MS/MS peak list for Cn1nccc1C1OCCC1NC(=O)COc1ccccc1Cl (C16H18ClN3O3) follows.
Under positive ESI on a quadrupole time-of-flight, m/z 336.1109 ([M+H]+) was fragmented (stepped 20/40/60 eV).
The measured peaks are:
+++ (30-100%) at m/z 254.0590 [C12H13ClNO3+],336.1116 [C16H19ClN3O3+].
++ (5-30%) at m/z 95.0615 [C5H7N2+],111.0004 [C6H4Cl+],113.0163 [C6H6Cl+],133.0768 [C8H9N2+],138.0677,139.0747,141.0112 [C7H6ClO+],150.1036,151.0882,162.1037,190.0984,191.1063,318.1008 [C16H17ClN3O2+].
Ion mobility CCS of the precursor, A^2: 179.2
